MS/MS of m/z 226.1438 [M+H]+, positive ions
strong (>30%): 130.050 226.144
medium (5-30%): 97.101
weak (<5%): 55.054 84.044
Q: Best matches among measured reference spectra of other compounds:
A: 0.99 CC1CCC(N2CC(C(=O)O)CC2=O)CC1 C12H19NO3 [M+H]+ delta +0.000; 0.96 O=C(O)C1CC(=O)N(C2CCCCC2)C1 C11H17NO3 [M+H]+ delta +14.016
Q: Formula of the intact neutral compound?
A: C12H19NO3
Q: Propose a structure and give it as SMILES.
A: O=C(O)C1CC(=O)N(C2CCCCCC2)C1
Q: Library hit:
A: 1-cycloheptyl-5-oxopyrrolidine-3-carboxylic acid
Q: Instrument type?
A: Orbitrap ID-X
Q: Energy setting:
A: NCE 20%
